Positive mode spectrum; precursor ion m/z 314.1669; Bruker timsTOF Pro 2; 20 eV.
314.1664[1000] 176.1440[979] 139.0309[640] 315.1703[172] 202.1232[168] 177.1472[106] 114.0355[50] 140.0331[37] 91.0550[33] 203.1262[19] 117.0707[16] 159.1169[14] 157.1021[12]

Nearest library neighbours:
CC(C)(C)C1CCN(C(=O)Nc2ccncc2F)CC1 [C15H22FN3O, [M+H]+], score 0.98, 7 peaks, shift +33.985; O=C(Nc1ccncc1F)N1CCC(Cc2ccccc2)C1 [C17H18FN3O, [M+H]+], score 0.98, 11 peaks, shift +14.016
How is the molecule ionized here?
[M+H]+
Mass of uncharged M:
313.1590
Formulas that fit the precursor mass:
C10H22ClF2N7 (+0.9 ppm), C18H20FN3O (+1.9 ppm), C18H23N3S (-5.3 ppm); 27 CHNOPSFCl formulas within 10 ppm
Based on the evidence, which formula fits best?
C18H20FN3O
Detected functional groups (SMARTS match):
urea; benzene ring; pyridine; piperidine; aryl fluoride
Top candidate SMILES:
O=C(Nc1ccncc1F)N1CCC(Cc2ccccc2)CC1
